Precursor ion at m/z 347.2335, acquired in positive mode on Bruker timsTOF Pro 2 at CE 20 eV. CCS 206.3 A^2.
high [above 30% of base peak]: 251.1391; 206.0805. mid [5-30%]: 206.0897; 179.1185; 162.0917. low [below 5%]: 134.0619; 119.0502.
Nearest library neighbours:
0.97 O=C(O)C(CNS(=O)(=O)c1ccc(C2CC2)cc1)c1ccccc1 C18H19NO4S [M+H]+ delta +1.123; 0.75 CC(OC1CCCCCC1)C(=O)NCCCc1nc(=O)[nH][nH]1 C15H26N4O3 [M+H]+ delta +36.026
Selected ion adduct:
[M+H]+
What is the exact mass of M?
346.2256
Give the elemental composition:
C20H30N2O3
Annotate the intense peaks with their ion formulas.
251.1391 C13H19N2O3+; 206.0805 C11H12NO3+; 179.1185 C10H15N2O+; 162.0917 C10H12NO+; 134.0619 C8H8NO+
Elucidated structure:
CC(OC1CCCCCC1)C(=O)NCc1cccc(C(=O)N(C)C)c1
